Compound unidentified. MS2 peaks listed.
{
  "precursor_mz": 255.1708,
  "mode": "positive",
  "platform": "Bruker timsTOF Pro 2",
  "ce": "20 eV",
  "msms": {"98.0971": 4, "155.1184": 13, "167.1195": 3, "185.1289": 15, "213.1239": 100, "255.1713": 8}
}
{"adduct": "[M+H]+", "precursor_ion": "C13H23N2O3+", "neutral_losses": "C3H6 (propene) to 213.1239", "formula": "C13H22N2O3", "smiles": "CC(C)OCC(=O)N1CC(=O)NC2CCCCC21", "name": "4-[2-(propan-2-yloxy)acetyl]-decahydroquinoxalin-2-one"}
